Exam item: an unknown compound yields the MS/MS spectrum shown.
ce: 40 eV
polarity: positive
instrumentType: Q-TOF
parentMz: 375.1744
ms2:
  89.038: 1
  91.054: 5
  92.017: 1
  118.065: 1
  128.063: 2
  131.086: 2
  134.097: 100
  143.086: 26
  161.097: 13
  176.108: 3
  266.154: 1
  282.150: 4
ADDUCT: [M+H]+
NEUTRAL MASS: 374.1664
PRECURSOR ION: C20H27N2O3S+
FRAGMENTS: 161.097 C11H13O+; 143.086 C11H11+; 134.097 C9H12N+
DIAGNOSTIC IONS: 91.054 = benzyl/tropylium
FORMULA: C20H26N2O3S
RDBE: 9
GROUPS: amide; sulfonamide; benzene ring
SMILES: CC(C)Cc1ccccc1C(=O)NCc1ccc(S(=O)(=O)N(C)C)cc1
